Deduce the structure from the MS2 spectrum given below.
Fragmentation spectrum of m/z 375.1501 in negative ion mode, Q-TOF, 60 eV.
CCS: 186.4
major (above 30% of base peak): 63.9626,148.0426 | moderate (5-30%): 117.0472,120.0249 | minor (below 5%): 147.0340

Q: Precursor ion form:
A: [M-H]-
Q: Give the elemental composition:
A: C18H24N4O3S
Q: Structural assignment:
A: O=C(c1cn2ccccc2n1)N1CCCC(S(=O)(=O)NC2CCCC2)C1
